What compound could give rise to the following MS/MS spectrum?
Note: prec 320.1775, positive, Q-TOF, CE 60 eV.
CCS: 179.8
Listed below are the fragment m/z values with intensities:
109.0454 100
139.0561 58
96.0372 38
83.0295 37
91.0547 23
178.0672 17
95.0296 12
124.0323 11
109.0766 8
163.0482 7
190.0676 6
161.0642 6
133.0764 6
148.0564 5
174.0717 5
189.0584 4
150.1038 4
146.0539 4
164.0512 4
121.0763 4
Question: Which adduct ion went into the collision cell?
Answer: [M+H]+
Question: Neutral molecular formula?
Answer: C17H22FN3O2
Question: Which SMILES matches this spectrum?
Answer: COc1cc(F)cc(CNC2CCOC2c2cn(C)nc2C)c1
